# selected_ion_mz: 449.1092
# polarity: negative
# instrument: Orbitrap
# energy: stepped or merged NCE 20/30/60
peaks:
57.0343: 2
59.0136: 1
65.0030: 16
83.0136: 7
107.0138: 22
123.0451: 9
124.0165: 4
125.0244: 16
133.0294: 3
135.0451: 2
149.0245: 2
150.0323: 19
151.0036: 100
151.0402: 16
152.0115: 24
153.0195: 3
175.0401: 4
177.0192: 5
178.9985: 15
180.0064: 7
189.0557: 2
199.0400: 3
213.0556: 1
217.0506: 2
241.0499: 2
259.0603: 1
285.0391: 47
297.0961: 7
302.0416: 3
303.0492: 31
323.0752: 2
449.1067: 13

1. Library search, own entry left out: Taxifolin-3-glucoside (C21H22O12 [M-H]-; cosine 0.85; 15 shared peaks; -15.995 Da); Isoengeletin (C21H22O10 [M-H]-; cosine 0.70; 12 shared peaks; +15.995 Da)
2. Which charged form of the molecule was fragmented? [M-H]-
3. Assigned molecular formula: C21H22O11
4. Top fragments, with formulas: 285.0391 C15H9O6-; 152.0115 C7H4O4-; 151.0402 C8H7O3-; 151.0036 C7H3O4-; 150.0323 C8H6O3-; 125.0244 C6H5O3-; 107.0138 C6H3O2-; 65.0030 C4HO-
5. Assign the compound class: Flavonoids / Flavonoid glycosides
6. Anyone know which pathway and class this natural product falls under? Shikimates and Phenylpropanoids; Flavonoids; Dihydroflavonols
7. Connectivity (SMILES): CC1OC(OC2C(=O)c3c(O)cc(O)cc3OC2c2ccc(O)c(O)c2)C(O)C(O)C1O
8. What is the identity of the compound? Astilbin
9. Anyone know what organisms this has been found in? Smilax glabra, Vitis vinifera, Hypericum perforatum, among others
